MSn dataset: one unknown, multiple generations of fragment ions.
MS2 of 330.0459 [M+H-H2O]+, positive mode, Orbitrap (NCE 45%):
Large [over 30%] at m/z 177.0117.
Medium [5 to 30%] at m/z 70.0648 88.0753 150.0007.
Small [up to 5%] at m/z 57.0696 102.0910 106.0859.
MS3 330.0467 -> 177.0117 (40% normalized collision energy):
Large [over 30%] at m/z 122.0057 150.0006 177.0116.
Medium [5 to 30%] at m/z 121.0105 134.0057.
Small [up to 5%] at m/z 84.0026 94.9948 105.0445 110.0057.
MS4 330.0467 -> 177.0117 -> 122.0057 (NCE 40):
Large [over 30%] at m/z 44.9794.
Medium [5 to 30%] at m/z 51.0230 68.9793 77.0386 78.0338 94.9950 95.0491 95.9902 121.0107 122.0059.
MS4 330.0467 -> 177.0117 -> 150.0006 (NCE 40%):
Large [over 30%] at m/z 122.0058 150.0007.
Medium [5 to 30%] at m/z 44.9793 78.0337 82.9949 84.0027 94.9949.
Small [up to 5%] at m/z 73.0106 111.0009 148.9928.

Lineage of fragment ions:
C16H13ClN3OS+ -(C8H8ClN)-> C8H5N2OS+ -(C2HNO)-> C6H4NS+
C16H13ClN3OS+ -(C8H8ClN)-> C8H5N2OS+ -(CHN)-> C7H4NOS+
1. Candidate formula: C16H14ClN3O2S
2. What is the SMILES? O=C(NCC(O)c1cccc(Cl)c1)c1cn[nH]c1-c1ccsc1
